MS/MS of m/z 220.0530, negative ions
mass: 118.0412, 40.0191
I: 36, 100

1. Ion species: [M-H]-
2. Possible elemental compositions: C10H8FN3O2 (+1.0 ppm), C5H11F4N3S (-3.2 ppm), C5H9ClFN7 (+4.9 ppm); 7 CHNOPSFCl formulas within 5 ppm
3. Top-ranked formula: C10H8FN3O2
4. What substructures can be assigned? carboxylic acid; benzene ring; aryl fluoride
5. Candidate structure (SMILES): Cc1cc(F)cc(-n2cc(C(=O)O)nn2)c1
6. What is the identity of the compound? 1-(3-fluoro-5-methylphenyl)-1H-1,2,3-triazole-4-carboxylic acid
7. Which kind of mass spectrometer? Orbitrap ID-X
8. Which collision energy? 60% (normalized)
